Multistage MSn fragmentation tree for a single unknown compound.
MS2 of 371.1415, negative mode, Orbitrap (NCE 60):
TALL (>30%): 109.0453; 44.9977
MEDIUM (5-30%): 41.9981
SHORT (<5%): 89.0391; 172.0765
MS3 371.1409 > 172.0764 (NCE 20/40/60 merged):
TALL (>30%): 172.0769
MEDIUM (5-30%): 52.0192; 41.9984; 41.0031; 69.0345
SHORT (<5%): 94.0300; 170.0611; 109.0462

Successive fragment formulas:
C20H20FN2O4- -(C9H10FNO3)-> C11H10NO-
{"adduct": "[M+HCOO]-", "formula": "C19H19FN2O2", "smiles": "O=C(Cc1cccc(F)c1)NC1CCC(=O)NC1c1ccccc1"}
